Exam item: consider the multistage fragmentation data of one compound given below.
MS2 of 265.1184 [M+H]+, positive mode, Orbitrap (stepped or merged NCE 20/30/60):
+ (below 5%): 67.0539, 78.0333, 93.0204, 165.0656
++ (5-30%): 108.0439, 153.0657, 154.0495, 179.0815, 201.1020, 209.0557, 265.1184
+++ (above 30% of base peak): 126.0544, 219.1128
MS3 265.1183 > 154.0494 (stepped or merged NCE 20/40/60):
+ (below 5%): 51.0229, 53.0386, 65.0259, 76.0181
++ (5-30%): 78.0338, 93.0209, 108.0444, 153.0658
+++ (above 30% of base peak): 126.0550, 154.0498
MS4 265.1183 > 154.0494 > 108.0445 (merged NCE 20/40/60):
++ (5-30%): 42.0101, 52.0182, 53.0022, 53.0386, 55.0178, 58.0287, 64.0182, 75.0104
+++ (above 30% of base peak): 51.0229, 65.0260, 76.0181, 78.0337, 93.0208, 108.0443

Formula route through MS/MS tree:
C13H17N2O4+ -(C6H9NO)-> C7H8NO3+ -(CH2O2)-> C6H6NO+
What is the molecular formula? C13H16N2O4. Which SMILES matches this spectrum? COc1ccnc(C(=O)NC(CC2CC2)C(=O)O)c1.
